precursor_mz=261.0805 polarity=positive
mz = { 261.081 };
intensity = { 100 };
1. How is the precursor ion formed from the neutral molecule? [M+H]+
2. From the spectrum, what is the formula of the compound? C12H12N4OS
3. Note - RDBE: 9
4. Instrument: Orbitrap ID-X
5. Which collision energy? 20% (normalized)
